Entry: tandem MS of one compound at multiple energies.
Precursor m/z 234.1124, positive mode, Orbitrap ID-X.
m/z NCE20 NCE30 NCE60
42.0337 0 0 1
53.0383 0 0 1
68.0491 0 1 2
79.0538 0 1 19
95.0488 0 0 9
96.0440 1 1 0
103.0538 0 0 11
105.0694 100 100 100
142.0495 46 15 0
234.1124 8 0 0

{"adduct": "[M+H]+", "fragments": "142.0495 C6H8NO3+, 105.0694 C8H9+, 103.0538 C8H7+, 79.0538 C6H7+", "formula": "C13H15NO3", "smiles": "C(c1ccc(C)cc1)N1CC(C(=O)O)CC1=O"}
